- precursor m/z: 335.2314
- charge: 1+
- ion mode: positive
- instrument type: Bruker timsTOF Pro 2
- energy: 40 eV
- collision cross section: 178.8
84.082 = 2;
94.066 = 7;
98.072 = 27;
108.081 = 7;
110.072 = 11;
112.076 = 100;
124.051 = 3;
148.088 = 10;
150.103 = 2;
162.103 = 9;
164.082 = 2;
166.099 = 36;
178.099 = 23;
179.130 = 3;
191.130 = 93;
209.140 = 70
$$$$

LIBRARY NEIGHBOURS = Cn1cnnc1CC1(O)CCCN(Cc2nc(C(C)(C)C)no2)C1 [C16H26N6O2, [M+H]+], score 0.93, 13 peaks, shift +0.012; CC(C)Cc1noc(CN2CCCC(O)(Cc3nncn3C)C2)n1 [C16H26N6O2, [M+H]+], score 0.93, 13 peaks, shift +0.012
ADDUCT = [M+H]+
FORMULA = C15H26N8O
FRAGMENTS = 209.140 C10H17N4O+, 191.130 C10H15N4+, 112.076 C6H10NO+
SMILES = Cn1cnnc1CC1(O)CCCN(Cc2nnnn2C(C)(C)C)C1
